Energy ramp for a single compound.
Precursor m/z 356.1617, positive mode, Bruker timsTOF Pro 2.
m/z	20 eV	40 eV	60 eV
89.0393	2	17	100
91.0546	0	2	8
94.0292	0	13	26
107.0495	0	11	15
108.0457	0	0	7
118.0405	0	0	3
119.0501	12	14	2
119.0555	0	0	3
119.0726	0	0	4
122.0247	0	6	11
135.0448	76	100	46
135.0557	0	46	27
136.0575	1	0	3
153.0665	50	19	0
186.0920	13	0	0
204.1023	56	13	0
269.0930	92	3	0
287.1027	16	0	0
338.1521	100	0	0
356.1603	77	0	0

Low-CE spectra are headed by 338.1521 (C19H20N3O3+); high-CE spectra are headed by 89.0393 (C7H5+).
What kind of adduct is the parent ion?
[M+H]+
Which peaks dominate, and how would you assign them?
338.1521 C19H20N3O3+, 269.0930 C15H13N2O3+, 204.1023 C12H14NO2+, 186.0920 C12H12NO+, 153.0665 C7H9N2O2+, 135.0557 C7H7N2O+, 135.0448 C8H7O2+, 122.0247 C6H4NO2+
Empirical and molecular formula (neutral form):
C19H21N3O4
Structure, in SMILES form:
CNC(=O)c1cc(OC2CCN(C(=O)c3cccc(CO)c3)C2)ccn1
Record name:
4-({1-[3-(hydroxymethyl)benzoyl]pyrrolidin-3-yl}oxy)-N-methylpyridine-2-carboxamide
